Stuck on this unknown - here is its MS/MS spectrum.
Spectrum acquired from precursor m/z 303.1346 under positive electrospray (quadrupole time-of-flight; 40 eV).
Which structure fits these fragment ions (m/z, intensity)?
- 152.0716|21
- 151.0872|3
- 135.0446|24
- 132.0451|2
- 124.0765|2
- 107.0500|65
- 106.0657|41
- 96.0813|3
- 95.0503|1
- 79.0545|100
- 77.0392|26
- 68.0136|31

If [M+H]+ is correct, the neutral compound is 303.1346 - 1.0073 = 302.1273 Da.
40 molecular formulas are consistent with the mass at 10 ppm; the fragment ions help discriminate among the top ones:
C9H18N8O2S -0.1 ppm, 100%
C16H18N2O4 +2.2 ppm, 100%
C10H19N6O3P +5.6 ppm, 100%
Candidate C16H18N2O4 preferred (+2.2 ppm, RDBE 9); candidates such as C9H18N8O2S achieve the same coverage only with more heteroatom kinds.
Interpretation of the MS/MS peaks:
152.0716 C8H10NO2+, loss of C8H9NO2
135.0446 C8H7O2+, loss of C8H12N2O2
107.0500 C7H7O+, loss of C9H12N2O3
106.0657 C7H8N+, loss of C9H11NO4
79.0545 C6H7+, loss of C10H12N2O4
77.0392 C6H5+, loss of C10H14N2O4; phenyl
68.0136 C3H2NO+, loss of C13H17NO3
Cleavage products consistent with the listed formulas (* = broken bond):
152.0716 *C(=O)c1cc(C(C)CC)no1
135.0446 *C(C(=O)O)c1ccccc1
106.0657 *NC(*)c1ccccc1
79.0545 *c1ccccc1
Identified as CCC(C)c1cc(C(=O)NC(C(=O)O)c2ccccc2)on1 (molecular formula C16H18N2O4).
